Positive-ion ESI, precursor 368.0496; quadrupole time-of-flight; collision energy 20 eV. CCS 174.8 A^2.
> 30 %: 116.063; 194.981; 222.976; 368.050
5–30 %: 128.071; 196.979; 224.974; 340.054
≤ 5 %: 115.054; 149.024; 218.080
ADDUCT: [M+H]+
NEUTRAL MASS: 367.0419
FRAGMENTS: 222.976 C10H8BrO+, 194.981 C9H8Br+, 116.063 C9H8+
FORMULA: C16H18BrNO4
SMILES: O=C(O)CC1CN(C(=O)C2(c3ccc(Br)cc3)CC2)CCO1
NAME: 2-{4-[1-(4-bromophenyl)cyclopropanecarbonyl]morpholin-2-yl}acetic acid
